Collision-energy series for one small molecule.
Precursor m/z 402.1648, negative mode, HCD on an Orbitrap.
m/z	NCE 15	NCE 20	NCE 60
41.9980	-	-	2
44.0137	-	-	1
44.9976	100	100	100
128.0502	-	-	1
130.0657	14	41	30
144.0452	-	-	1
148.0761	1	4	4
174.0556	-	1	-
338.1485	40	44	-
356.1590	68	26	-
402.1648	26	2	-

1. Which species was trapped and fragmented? [M+HCOO]-
2. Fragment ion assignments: 356.1590 C17H21F3N3O2-, 338.1485 C17H19F3N3O-, 130.0657 C9H8N-
3. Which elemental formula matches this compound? C17H22F3N3O2
4. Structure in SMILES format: O=C(NCC1CCN(CC(F)(F)F)C1)NC1c2ccccc2CC1O
